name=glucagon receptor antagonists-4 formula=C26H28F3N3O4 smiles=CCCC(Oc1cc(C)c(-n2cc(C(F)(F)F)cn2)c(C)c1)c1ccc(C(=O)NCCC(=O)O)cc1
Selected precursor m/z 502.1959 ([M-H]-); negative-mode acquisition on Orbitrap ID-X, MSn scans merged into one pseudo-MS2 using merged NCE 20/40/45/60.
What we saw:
41.998:100 195.056:93 227.056:82 255.074:54 146.061:53 187.044:45 218.082:32 226.048:31 174.092:24 502.194:22 167.061:16 165.046:8
